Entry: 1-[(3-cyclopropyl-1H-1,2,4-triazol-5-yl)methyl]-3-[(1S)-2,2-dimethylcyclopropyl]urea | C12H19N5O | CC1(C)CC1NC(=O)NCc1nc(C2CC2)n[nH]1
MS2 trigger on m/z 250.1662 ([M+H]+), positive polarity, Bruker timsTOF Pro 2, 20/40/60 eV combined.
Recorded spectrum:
m/z | Intensity [%] | label
68.050 | 13 | C4H6N+
86.097 | 19 | C5H12N+
110.072 | 5 | C5H8N3+
122.072 | 100 | C6H8N3+
139.098 | 94 | C6H11N4+
165.077 | 38 | C7H9N4O+
250.166 | 2 | C12H20N5O+
CCS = 163.5
